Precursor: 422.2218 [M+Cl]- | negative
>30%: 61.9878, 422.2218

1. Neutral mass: 387.2522
2. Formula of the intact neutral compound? C22H33N3O3
3. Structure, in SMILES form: CC1OCC(=O)N(Cc2ccccc2)C1C(=O)NC1CC(C)(C)NC(C)(C)C1
4. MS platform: Orbitrap ID-X
5. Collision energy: NCE 15%
